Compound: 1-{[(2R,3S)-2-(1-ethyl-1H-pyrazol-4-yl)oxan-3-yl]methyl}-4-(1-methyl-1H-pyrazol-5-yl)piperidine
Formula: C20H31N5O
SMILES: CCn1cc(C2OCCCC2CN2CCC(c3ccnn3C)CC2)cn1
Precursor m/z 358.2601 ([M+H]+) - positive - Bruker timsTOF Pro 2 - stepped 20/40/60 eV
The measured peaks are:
**s, 30-100%** 178.1346
**m, 5-30%** 107.0612; 135.0923; 137.1078; 358.2613
**w, 0-5%** 121.0764
Ion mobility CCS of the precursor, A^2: 187.3
